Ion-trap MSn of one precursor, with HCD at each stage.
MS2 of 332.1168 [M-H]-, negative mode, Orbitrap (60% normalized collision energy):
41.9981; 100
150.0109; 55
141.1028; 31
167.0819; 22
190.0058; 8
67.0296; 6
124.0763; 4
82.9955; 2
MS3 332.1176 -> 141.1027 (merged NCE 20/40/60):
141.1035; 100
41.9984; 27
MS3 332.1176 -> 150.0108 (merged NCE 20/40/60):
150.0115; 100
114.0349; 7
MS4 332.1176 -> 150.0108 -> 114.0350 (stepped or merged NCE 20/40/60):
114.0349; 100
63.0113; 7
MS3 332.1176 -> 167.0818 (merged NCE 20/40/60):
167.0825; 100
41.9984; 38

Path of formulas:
C17H19ClN3O2- -(C10H6ClNO)-> C7H13N2O-
C17H19ClN3O2- -(C9H14N2O2)-> C8H5ClN- -(ClH)-> C8H4N-
C17H19ClN3O2- -(C9H8ClN)-> C8H11N2O2-
Q: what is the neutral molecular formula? C17H20ClN3O2. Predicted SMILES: NC(=O)C1(NC(=O)Cn2ccc3ccc(Cl)cc32)CCCCC1.
